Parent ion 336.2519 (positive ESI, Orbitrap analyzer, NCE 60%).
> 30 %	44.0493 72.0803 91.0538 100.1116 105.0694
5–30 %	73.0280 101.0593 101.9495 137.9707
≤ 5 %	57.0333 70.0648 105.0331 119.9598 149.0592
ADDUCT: [M+H]+
NEUTRAL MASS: 335.2460
CANDIDATE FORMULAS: C13H30FN7O2 (+0.4 ppm), C14H34N5O2P (-1.2 ppm), C18H32F3NO (+3.1 ppm), C16H29N7O (+3.8 ppm), C20H33NO3 (-4.2 ppm); 7 CHNOPSFCl formulas within 5 ppm
FORMULA: C20H33NO3
PRECURSOR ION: C20H34NO3+
RDBE: 5
SMILES: C(C)C(CC)(C(=O)OCCOCCN(CC)CC)c1ccccc1
NAME: Oxeladin
